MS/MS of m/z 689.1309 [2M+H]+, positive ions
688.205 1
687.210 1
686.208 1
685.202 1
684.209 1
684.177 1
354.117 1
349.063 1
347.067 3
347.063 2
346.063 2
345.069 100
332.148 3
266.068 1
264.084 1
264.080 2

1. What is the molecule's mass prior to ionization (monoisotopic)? 344.0613
2. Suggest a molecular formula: C12H16N4O4S2
3. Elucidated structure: Cc1n[nH]c(C)c1S(=O)(=O)Nc1ccc(CS(N)(=O)=O)cc1
4. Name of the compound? 3,5-dimethyl-N-[4-(sulfamoylmethyl)phenyl]-1H-pyrazole-4-sulfonamide
5. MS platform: Bruker timsTOF Pro 2
6. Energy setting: 20 eV
7. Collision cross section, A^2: 238.1
